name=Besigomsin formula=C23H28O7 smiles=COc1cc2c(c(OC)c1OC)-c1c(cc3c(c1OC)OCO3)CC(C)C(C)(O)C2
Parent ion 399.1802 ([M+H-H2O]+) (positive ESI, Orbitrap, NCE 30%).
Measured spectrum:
mz,Abundance
312.100,0.234
316.094,0.189
326.115,0.246
330.110,0.977
337.143,0.479
338.151,0.248
343.118,0.208
353.138,0.214
357.133,0.178
368.161,1.000
369.170,0.565
399.179,0.374
